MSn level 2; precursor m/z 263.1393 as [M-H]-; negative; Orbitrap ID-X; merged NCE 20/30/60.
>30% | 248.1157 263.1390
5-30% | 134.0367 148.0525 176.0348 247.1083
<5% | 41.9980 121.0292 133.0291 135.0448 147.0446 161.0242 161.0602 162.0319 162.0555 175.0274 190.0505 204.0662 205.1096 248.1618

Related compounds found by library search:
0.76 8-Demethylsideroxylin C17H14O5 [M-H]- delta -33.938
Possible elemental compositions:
C12H22F2N2S (-2.3 ppm), C7H17FN8O2 (+2.8 ppm), C14H20N2O3 (-3.1 ppm); 6 CHNOPSFCl formulas within 5 ppm
What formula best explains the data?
C14H20N2O3
Give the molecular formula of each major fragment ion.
248.1157 C13H16N2O3-; 247.1083 C13H15N2O3-; 204.0662 C11H10NO3-; 176.0348 C9H6NO3-; 175.0274 C9H5NO3-; 148.0525 C9H8O2-; 134.0367 C8H6O2-; 133.0291 C8H5O2-
Which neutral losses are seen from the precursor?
CH3 (a methyl radical) to 248.1157
Superclass/class:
Phenylpropanoids and polyketides > Cinnamic acids and derivatives
Biosynthetic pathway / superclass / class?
Alkaloids > Ornithine alkaloids > Polyamines
What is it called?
Feruloylputrescine
Best-matching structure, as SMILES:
c1(O)ccc(C=CC(=O)NCCCCN)cc1OC
The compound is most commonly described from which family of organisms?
Solanaceae
